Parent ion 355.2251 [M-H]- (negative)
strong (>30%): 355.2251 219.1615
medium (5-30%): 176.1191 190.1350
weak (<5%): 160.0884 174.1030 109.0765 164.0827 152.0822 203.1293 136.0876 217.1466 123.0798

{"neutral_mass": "356.2325", "candidate_formulas": "C19H28N6O (-0.2 ppm), C11H32N8O3S (+1.6 ppm), C21H37ClS (+5.4 ppm), C19H33FN2OS (+7.3 ppm), C17H35F2O3P (+9.0 ppm); 27 CHNOPSFCl formulas within 10 ppm", "formula": "C19H28N6O", "smiles": "C1(C2CC2)CN(C(=O)c2cc(C(C)C)[nH]n2)CC1c1nc(C(C)C)n[nH]1", "instrument": "Bruker timsTOF Pro 2", "collision_energy": "stepped 20/40/60 eV", "ccs": "206.4"}
